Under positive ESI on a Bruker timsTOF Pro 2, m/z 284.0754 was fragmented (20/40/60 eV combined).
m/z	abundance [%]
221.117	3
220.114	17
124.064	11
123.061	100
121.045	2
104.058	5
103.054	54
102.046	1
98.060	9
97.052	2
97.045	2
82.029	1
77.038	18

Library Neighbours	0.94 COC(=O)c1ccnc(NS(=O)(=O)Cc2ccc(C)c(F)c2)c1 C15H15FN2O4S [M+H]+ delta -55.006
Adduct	[M+H]+
Candidate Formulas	C13H14FNO3S (+1.0 ppm), C10H19Cl2N3S (+1.6 ppm), C13H17NO2S2 (-6.9 ppm); 33 CHNOPSFCl formulas within 10 ppm
Formula	C13H14FNO3S
Fragments	123.061 C8H8F+; 103.054 C8H7+; 77.038 C6H5+
Diagnostic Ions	77.038 = phenyl
Smiles	Cc1cc(CS(=O)(=O)C(C)c2ccc(F)cc2)on1
